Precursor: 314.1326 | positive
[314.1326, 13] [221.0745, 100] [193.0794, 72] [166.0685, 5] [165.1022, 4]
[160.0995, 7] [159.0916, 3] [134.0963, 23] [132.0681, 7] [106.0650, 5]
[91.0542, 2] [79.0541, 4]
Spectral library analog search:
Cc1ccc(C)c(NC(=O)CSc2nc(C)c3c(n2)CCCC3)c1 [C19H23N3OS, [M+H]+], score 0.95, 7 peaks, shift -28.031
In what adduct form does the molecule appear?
[M+H]+
Formulas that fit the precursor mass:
C12H22F2NO4P (-0.4 ppm), C17H19N3OS (+1.4 ppm), C14H20FN3O2S (-2.2 ppm), C16H21ClFNO2 (+2.7 ppm), C15H24NO2PS (-3.9 ppm); 16 CHNOPSFCl formulas within 5 ppm
What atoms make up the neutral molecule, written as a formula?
C17H19N3OS
Can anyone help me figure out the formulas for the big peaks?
221.0745 C11H13N2OS+, 193.0794 C10H13N2S+, 132.0681 C8H8N2+
Please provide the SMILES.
c1(NC(=O)CSc2nc(C)c3c(n2)CCCC3)ccccc1
Which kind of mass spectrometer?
Orbitrap ID-X, MSn scans merged into one pseudo-MS2
CE:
merged NCE 20/30/40/60
